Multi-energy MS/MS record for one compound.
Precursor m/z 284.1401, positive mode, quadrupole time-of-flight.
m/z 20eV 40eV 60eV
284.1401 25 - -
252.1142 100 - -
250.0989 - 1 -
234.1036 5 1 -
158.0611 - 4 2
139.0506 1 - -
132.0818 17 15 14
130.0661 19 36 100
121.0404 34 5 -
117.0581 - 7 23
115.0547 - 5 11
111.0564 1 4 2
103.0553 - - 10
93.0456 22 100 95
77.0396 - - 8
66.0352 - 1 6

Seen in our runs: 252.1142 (C15H14N3O+) tops the low-energy scan, 130.0661 (C9H8N+) tops the high-energy scan.
Question: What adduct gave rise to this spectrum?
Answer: [M+H]+
Question: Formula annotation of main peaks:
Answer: 252.1142 C15H14N3O+; 132.0818 C9H10N+; 130.0661 C9H8N+; 121.0404 C6H5N2O+; 117.0581 C8H7N+; 115.0547 C9H7+; 93.0456 C5H5N2+
Question: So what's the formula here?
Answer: C16H17N3O2
Question: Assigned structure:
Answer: COC1Cc2ccccc2N(C(=O)c2cnc(C)cn2)C1
